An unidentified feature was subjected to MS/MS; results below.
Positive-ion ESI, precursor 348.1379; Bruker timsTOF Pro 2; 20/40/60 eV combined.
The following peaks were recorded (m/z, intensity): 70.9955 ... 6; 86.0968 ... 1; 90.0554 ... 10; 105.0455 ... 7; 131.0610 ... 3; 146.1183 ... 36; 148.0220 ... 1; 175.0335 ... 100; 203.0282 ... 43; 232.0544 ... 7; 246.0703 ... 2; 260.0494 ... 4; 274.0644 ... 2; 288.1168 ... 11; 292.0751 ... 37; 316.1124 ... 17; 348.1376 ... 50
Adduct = [M+H]+
Neutral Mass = 347.1304
Precursor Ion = C17H22N3O3S+
Fragments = 292.0751 C13H14N3O3S+, 203.0282 C10H7N2OS+, 175.0335 C9H7N2S+
Formula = C17H21N3O3S
Rdbe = 9
Groups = ester, amide, methoxy, pyridine, thiazole
Smiles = CCC(C)N(CC(=O)OC)C(=O)Cc1csc(-c2cccnc2)n1
